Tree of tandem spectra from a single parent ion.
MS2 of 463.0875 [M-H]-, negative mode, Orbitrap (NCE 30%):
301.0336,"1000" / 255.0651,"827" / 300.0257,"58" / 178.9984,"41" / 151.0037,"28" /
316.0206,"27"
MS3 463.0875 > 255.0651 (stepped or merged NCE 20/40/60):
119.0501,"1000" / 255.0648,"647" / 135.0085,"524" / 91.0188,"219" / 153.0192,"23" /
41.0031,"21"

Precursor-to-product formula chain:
C21H19O12- -(C6H8O8)-> C15H11O4-
{"formula": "C21H20O12", "np_class": "Shikimates and Phenylpropanoids / Flavonoids", "name": "Spiraeoside", "smiles": "c1(-c2oc3cc(O)cc(O)c3c(=O)c2O)ccc(OC2OC(CO)C(O)C(O)C2O)c(O)c1"}
